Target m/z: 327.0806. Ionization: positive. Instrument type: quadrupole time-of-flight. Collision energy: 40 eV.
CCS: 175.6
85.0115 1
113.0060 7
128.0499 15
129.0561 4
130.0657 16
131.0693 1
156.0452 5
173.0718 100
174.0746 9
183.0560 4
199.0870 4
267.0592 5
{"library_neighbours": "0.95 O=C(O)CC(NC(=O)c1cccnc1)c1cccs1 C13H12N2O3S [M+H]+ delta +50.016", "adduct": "[M+H]+", "neutral_mass": "326.0725", "formula": "C17H14N2O3S", "smiles": "O=C(O)CC(NC(=O)c1cncc2ccccc12)c1cccs1", "name": "3-[(isoquinolin-4-yl)formamido]-3-(thiophen-2-yl)propanoic acid"}
